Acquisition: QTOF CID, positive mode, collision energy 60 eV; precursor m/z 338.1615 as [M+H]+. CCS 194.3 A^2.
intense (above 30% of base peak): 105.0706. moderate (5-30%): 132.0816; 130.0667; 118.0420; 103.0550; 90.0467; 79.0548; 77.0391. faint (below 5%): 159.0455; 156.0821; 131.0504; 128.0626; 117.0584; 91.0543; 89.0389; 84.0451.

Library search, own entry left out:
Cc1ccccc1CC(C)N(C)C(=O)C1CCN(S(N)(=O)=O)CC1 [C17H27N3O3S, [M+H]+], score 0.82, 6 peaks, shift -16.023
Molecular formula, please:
C18H19N5O2
Ion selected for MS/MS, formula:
C18H20N5O2+
Which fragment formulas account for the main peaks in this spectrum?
132.0816 C9H10N+, 103.0550 C8H7+, 90.0467 C7H6+, 79.0548 C6H7+, 77.0391 C6H5+
Contained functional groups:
amide; alcohol; benzene ring; imidazole; pyrazole
Suggested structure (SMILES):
c1ccnn1C1C(O)CC1NC(=O)c1ccc(Cn2ccnc2)cc1
